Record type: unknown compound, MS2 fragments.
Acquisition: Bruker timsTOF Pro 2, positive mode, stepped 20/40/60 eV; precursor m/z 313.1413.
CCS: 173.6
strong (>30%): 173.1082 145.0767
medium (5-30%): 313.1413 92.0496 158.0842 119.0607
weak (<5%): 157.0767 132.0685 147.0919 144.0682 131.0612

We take [M+H]+, so the intact neutral weighs 313.1413 - 1.0073 = 312.1340 Da.
Taking C15H16N6O2 from the 43 candidates at 10 ppm (+1.8 ppm error, RDBE 11).
Major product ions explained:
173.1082 C11H13N2+, loss of C4H4N4O2
158.0842 C10H10N2+, loss of C5H7N4O2
157.0767 C10H9N2+, loss of C5H8N4O2
147.0919 C9H11N2+, loss of C6H6N4O2
145.0767 C9H9N2+, loss of C6H8N4O2
132.0685 C8H8N2+, loss of C7H9N4O2
119.0607 C7H7N2+, loss of C8H10N4O2
Best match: CCn1c(C(C)Nc2ncc([N+](=O)[O-])cn2)nc2ccccc21 [C15H16N6O2]
